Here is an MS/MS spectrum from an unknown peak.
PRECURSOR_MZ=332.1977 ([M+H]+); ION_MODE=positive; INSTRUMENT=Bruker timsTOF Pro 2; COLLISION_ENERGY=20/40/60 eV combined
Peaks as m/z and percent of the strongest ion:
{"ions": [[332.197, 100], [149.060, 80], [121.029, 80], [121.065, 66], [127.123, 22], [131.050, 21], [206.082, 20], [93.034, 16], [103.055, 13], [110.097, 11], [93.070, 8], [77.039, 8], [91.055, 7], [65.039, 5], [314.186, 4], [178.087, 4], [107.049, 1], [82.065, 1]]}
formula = C18H25N3O3
name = N-(1-cyclopropylpyrrolidin-3-yl)-2-[(2-ethoxyphenyl)formamido]acetamide
smiles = CCOc1ccccc1C(=O)NCC(=O)NC1CCN(C2CC2)C1
